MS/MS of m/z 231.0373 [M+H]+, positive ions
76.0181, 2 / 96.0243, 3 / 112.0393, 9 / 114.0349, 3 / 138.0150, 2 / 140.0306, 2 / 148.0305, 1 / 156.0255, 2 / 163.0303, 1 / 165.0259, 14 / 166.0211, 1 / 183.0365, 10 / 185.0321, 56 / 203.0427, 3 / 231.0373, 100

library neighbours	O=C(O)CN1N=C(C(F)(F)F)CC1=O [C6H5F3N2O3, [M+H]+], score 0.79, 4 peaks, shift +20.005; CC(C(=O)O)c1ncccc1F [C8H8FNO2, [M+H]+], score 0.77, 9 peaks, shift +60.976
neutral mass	230.0303
formula	C9H5F3N2O2
fragments	185.0321 C8H4F3N2+; 183.0365 C8H5F2N2O+; 165.0259 C8H3F2N2+
smiles	O=C(O)c1cccn2cc(C(F)(F)F)nc12
name	2-(Trifluoromethyl)imidazo[1,2-a]pyridine-8-carboxylic acid
instrument	Orbitrap ID-X
collision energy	NCE 20/60 merged
